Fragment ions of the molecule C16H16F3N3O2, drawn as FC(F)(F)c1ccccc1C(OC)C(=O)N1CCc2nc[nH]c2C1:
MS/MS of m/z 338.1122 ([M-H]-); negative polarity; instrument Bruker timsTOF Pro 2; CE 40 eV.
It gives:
Big peaks [30-100%]: 93.046
Mid-size peaks [5-30%]: 148.051 [C7H6N3O-] / 174.029
Small peaks [0-5%]: 120.057 [C6H6N3-] / 127.036 [C7H5F2-]
CCS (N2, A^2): 170.8
